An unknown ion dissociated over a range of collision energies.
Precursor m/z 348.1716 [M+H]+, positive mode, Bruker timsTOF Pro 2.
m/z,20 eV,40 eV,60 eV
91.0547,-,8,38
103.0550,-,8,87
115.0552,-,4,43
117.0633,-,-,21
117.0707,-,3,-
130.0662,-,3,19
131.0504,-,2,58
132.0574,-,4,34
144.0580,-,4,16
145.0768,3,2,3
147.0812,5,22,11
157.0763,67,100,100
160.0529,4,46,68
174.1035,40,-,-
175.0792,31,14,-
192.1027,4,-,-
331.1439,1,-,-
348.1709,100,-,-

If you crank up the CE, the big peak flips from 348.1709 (C21H22N3O2+) to 157.0763 (C10H9N2+).
{"fragments": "174.1035 C10H12N3+, 160.0529 C8H6N3O+, 157.0763 C10H9N2+, 147.0812 C10H11O+, 144.0580 C8H6N3+, 132.0574 C7H6N3+, 131.0504 C9H7O+, 130.0662 C9H8N+", "formula": "C21H21N3O2", "smiles": "COc1ccccc1C1CC1C(=O)NCc1ncc(-c2ccccc2)[nH]1", "name": "2-(2-methoxyphenyl)-N-[(5-phenyl-1H-imidazol-2-yl)methyl]cyclopropane-1-carboxamide"}
